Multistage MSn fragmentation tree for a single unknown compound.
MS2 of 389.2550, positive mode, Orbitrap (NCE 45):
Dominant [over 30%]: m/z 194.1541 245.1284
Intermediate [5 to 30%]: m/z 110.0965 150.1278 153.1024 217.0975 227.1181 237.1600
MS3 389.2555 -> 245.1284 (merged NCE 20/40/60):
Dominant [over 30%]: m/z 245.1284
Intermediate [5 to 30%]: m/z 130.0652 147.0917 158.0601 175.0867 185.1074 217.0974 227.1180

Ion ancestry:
C21H33N4O3+ -(C7H16N2O)-> C14H17N2O2+
1. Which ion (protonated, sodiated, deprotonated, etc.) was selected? [M+H]+
2. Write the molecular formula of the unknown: C21H32N4O3
3. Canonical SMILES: CC(=O)Nc1ccc(C(=O)NCCCN2CCOCC2)c(N2CCCCC2)c1
4. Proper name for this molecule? 4-ACETAMIDO-N-[3-(MORPHOLIN-4-YL)PROPYL]-2-(PIPERIDIN-1-YL)BENZAMIDE
